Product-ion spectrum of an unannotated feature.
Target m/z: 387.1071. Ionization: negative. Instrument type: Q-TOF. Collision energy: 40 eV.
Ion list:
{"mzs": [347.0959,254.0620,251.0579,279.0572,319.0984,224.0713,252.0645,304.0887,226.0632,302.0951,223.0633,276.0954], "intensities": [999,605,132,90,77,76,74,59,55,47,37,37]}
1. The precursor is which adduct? [M-H]-
2. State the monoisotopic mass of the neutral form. 388.1147
3. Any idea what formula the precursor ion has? C19H14F3N4O2-
4. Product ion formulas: 347.0959 C19H12FN4O2-, 319.0984 C18H12FN4O-, 302.0951 C18H12N3O2-, 251.0579 C13H7N4O2-, 226.0632 C12H8N3O2-, 224.0713 C14H10NO2-
5. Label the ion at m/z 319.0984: C18H12FN4O-
6. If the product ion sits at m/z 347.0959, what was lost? F2H2
7. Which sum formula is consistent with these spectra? C19H15F3N4O2
8. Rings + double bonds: 13
9. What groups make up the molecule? amide, benzene ring, pyrazole, aryl fluoride
10. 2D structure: c1(F)ccc(C(=O)Nc2cccc(C(=O)Nc3c(C(F)F)n[nH]c3C)c2)cc1
11. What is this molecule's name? N-[3-(difluoromethyl)-5-methyl-1H-pyrazol-4-yl]-3-(4-fluorobenzamido)benzamide
